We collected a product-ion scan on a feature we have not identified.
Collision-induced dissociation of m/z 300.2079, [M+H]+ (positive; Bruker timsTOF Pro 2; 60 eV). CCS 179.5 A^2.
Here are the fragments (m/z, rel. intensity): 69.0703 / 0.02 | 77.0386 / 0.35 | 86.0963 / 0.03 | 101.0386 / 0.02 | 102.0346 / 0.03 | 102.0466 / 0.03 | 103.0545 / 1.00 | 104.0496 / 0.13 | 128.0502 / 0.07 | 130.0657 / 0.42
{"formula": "C18H25N3O", "smiles": "CCN(CC(=O)NC1CCCC1)C(C)c1ccc(C#N)cc1"}
